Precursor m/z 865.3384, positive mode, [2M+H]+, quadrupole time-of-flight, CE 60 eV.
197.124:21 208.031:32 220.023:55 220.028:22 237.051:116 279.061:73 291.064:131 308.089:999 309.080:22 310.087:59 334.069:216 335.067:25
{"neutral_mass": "432.1654", "formula": "C21H28N4O2S2", "groups": "amide; urea; thiophene; thiazole", "smiles": "Cc1nc(-c2cc3c(s2)CCN(C(=O)CCNC(=O)NC2CCCCC2)C3)cs1", "name": "1-cyclohexyl-3-{3-[2-(2-methyl-1,3-thiazol-4-yl)-4H,5H,6H,7H-thieno[3,2-c]pyridin-5-yl]-3-oxopropyl}urea"}
